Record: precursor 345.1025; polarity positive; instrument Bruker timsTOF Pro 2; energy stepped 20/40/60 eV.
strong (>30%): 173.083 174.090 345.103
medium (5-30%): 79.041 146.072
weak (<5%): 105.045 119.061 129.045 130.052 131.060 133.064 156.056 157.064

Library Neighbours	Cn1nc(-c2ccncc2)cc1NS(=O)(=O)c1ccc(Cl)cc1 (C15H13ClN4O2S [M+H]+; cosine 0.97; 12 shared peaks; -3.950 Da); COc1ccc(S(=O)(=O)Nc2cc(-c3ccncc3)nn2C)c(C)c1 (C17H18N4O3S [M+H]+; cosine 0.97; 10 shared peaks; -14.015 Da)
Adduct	[M+H]+
Formula	C16H16N4O3S
Fragments	173.083 C9H9N4+; 146.072 C8H8N3+; 79.041 C5H5N+
Rdbe	11
Smiles	COc1ccccc1S(=O)(=O)Nc1cc(-c2ccncc2)nn1C
